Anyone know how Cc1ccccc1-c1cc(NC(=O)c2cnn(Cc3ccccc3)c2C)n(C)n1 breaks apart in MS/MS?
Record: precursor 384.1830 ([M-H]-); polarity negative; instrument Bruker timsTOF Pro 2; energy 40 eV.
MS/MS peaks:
peak m/z Relative
1 65.0130 3
2 184.0880 16
3 186.1036 100
4 197.0720 10
5 249.1136 4
6 276.1262 3
7 278.1052 28
8 292.1202 4
9 293.1269 4
10 384.1815 17
